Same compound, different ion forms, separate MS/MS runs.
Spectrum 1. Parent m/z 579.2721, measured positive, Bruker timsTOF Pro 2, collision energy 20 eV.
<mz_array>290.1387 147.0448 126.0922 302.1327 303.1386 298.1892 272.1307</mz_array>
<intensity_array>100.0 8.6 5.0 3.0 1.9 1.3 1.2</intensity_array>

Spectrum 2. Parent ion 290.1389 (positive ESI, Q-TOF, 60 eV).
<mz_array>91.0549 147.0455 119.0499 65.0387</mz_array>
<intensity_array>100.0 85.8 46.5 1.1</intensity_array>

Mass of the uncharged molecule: 289.1324 from 579.2721 as [2M+H]+; 289.1316 from 290.1389 as [M+H]+.
Question: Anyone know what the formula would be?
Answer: C16H19NO4
Question: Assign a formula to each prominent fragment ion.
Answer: from the [2M+H]+ precursor, 290.1387 C16H20NO4+, 147.0448 C9H7O2+, 126.0922 C7H12NO+
Question: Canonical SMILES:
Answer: CC(CN(C(=O)c1ccc2c(c1)CCO2)C1CC1)C(=O)O
